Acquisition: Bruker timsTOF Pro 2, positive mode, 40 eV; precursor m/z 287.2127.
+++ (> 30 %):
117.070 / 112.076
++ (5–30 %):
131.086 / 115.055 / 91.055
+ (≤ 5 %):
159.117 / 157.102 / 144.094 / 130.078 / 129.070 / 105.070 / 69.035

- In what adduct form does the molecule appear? [M+H]+
- Monoisotopic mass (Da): 286.2045
- Candidate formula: C18H26N2O
- Assigned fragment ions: 131.086 C10H11+; 130.078 C10H10+; 129.070 C10H9+; 117.070 C9H9+; 115.055 C9H7+; 112.076 C6H10NO+; 91.055 C7H7+; 69.035 C4H5O+
- Indicative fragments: 91.055 = benzyl/tropylium
- What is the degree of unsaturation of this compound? 7
- Molecular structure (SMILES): CC1(C)C(NCCNC(=O)C2CC2)CC1c1ccccc1
